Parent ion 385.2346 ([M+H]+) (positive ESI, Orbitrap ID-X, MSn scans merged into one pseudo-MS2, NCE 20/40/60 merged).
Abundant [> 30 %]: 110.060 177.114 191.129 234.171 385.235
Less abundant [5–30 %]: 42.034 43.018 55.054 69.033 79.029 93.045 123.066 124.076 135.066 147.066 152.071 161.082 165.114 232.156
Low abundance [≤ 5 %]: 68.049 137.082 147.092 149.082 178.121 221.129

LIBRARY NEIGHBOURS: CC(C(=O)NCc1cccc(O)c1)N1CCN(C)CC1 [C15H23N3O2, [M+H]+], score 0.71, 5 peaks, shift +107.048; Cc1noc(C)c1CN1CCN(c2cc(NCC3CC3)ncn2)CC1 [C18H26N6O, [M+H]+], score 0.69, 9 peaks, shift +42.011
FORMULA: C20H28N6O2
RDBE: 10
SMILES: CCC1CN2C=NC(N3CCN(C(=O)CCc4c(C)noc4C)CC3)=CC2=N1
NAME: 3-(3,5-DIMETHYL-1,2-OXAZOL-4-YL)-1-(4-{2-ETHYL-2H,3H-IMIDAZO[1,2-C]PYRIMIDIN-7-YL}PIPERAZIN-1-YL)PROPAN-1-ONE
